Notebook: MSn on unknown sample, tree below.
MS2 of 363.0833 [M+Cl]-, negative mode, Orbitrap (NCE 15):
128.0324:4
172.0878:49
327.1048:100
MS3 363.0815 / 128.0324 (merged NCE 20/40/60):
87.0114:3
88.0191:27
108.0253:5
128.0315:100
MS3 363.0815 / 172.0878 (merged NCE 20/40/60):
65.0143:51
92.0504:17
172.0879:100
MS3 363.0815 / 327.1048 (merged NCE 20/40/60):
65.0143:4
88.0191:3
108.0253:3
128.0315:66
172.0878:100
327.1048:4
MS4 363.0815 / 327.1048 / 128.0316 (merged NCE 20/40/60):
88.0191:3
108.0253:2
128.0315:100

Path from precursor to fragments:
C17H14ClF2N4O-, minus C11H10ClN3O gives C6H4F2N-
C17H14ClF2N4O-, minus C7H4ClF2NO gives C10H10N3-
C17H14ClF2N4O-, minus ClH gives C17H13F2N4O-, minus C11H9N3O gives C6H4F2N-
Formula	C17H14F2N4O
Smiles	c1cc(NC(=O)Nc2cc(C)nn2-c2ccccc2)cc(F)c1F
